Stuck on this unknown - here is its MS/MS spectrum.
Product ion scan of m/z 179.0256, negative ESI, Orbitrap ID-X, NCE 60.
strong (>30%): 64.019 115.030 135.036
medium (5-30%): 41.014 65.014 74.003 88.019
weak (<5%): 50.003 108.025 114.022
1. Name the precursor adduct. [M-H]-
2. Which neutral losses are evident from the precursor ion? CO2 (carbon dioxide) to 135.036
3. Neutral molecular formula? C8H5FN2O2
4. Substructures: carboxylic acid; benzene ring; imidazole; aryl fluoride
5. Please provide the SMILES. c1(C(=O)O)cc(F)cc2[nH]cnc12
